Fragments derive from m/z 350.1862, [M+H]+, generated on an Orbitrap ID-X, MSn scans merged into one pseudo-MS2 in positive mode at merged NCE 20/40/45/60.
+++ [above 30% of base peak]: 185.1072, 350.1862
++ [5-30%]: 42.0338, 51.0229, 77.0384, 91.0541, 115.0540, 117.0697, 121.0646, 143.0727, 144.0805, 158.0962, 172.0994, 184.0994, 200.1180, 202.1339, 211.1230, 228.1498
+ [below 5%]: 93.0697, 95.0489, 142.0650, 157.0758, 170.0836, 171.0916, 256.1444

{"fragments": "200.1180 C12H14N3+, 185.1072 C12H13N2+, 158.0962 C11H12N+, 144.0805 C10H10N+, 143.0727 C10H9N+, 121.0646 C8H9O+, 77.0384 C6H5+, 42.0338 C2H4N+", "formula": "C21H23N3O2", "rdbe": "12", "groups": "amide, benzene ring, pyrazole", "smiles": "c1cc(-c2cnn(C)c2)ccc1CCNC(=O)C(C)Oc1ccccc1"}
